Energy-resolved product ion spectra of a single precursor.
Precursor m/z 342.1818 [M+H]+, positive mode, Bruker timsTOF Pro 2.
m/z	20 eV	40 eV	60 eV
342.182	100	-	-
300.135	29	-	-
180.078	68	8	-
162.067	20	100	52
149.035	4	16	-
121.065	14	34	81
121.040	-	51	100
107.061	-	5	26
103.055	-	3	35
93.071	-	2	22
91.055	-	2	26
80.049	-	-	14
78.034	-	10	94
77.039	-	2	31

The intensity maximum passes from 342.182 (C19H24N3O3+) at low energy to 121.040 (C6H5N2O+) at high energy.
{"fragments": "300.135 C16H18N3O3+, 180.078 C8H10N3O2+, 162.067 C8H8N3O+, 149.035 C7H5N2O2+, 121.065 C8H9O+, 121.040 C6H5N2O+, 107.061 C6H7N2+, 103.055 C8H7+", "formula": "C19H23N3O3", "smiles": "CNC(=O)c1ccc(C(=O)NC(C)c2ccc(OC(C)C)cc2)cn1"}
